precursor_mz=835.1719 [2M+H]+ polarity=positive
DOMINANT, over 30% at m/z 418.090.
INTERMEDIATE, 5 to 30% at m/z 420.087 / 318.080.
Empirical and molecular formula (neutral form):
C19H19N3O4S2
Instrument:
Bruker timsTOF Pro 2
Which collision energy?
40 eV
Collision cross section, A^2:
284.3
